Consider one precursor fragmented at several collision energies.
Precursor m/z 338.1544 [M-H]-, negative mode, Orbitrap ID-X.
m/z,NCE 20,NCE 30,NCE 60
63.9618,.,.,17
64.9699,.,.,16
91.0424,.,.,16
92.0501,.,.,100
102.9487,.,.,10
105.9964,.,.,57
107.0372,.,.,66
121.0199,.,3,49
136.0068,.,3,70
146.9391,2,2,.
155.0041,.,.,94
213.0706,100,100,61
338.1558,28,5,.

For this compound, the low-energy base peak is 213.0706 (C9H13N2O2S-) and the high-energy base peak is 92.0501 (C6H6N-).
Annotated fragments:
213.0706 C9H13N2O2S-; 155.0041 C6H5NO2S-; 121.0199 C3H7NO2S-; 107.0372 C6H5NO-; 105.9964 C2H4NO2S-; 92.0501 C6H6N-; 91.0424 C6H5N-; 64.9699 HO2S-
MolecularFormula:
C16H25N3O3S
Translate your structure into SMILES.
CC(C)NS(=O)(=O)c1ccc(NC(=O)NC2CCCCC2)cc1
